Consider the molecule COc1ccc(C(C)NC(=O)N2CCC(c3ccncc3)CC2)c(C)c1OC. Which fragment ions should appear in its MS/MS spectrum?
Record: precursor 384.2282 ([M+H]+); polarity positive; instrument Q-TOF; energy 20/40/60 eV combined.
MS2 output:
384.229 (100), 179.108 (97), 189.103 (21), 163.124 (18), 164.084 (15), 232.146 (10), 149.060 (9), 148.089 (5)
